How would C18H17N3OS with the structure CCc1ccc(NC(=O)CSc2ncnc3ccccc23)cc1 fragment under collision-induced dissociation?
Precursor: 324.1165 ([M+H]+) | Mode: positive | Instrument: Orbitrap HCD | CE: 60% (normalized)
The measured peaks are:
79.054  75 <C6H7+>
106.065  386 <C7H8N+>
117.057  49 <C8H7N+>
119.073  37 <C8H9N+>
129.045  189 <C8H5N2+>
133.052  58 <C8H7NO+>
134.060  137 <C8H8NO+>
134.096  226 <C9H12N+>
144.068  1000
147.055  93
149.029  56 <C8H7NS+>
162.025  39 <C8H6N2S+>
163.032  812 <C8H7N2S+>
175.033  361 <C9H7N2S+>
177.048  187 <C9H9N2S+>
250.134  48
